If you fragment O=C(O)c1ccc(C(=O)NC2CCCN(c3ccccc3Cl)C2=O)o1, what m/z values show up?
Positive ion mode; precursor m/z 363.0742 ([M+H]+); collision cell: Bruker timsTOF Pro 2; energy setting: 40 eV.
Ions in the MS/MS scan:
180.0580	100	C10H11ClN+
139.0037	17	C6H3O4+
138.0117	8	C7H5ClN+
140.0269	7	C7H7ClN+
208.0556	5
Ion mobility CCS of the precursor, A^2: 183.2
